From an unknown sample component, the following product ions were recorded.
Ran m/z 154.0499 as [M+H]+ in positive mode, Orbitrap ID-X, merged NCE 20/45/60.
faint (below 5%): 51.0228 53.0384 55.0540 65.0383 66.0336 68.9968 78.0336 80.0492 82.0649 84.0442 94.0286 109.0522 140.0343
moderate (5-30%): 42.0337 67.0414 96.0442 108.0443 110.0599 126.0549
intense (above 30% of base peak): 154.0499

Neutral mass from [M+H]+: 154.0499 - 1.0073 = 153.0426 Da.
Even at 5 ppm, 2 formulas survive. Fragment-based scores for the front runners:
C7H7NO3 +0.2 ppm, 100%
C5H9F2NS +1.6 ppm, 26%
Assigning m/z 110.0599 as C6H8NO+ works for C7H7NO3; the same peak has no subformula in C5H9F2NS.
Assigned: C7H7NO3; ppm error +0.2; rings + double bonds 5.
Candidate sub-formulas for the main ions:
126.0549 C6H8NO2+, loss of carbon monoxide (CO)
110.0599 C6H8NO+, loss of carbon dioxide (CO2)
108.0443 C6H6NO+, loss of formic acid (or H2O + CO) (CH2O2)
96.0442 C5H6NO+, loss of C2H2O2
78.0336 C5H4N+, loss of C2H4O3
67.0414 C4H5N+, loss of C3H3O3
66.0336 C4H4N+, loss of C3H4O3
Possible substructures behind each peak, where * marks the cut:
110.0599 *c1ccn(C)c(=O)c1
108.0443 *c1ccn(C)c(=O)c1
96.0442 *c1ccn(*)c(=O)c1
Output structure Cn1ccc(C(=O)O)cc1=O, formula C7H7NO3.
